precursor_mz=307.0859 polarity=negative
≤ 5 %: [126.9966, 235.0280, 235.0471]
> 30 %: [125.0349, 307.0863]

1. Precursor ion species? [M-H]-
2. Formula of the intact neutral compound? C15H17ClN2O3
3. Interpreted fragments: 235.0280 C11H8ClN2O2-, 125.0349 C5H5N2O2-
4. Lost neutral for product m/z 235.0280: C4H8O
5. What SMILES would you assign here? O=C(NC1(C(N)=O)CC1)c1c(Cl)cccc1OCC1CC1
6. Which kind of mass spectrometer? Bruker timsTOF Pro 2
7. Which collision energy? 20/40/60 eV combined
8. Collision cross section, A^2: 169.2
